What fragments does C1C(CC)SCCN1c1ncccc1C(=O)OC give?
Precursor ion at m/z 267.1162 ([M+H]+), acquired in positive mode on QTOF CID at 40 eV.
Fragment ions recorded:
mz | Abund
:-: | :-:
211.0539 | 7
179.0276 | 11
175.0872 | 9
173.0712 | 2
165.0666 | 26
161.0706 | 3
147.0558 | 78
135.0551 | 3
133.0401 | 100
121.0398 | 4
119.0606 | 9
106.0291 | 24
101.0422 | 3
92.0494 | 5
78.0339 | 10
